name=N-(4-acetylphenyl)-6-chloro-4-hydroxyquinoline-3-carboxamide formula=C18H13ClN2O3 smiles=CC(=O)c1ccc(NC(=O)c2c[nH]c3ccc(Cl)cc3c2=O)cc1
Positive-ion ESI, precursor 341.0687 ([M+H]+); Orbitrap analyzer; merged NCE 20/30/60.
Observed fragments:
136.075 23, 150.010 17, 178.005 19, 206.000 8, 224.011 100, 230.056 8
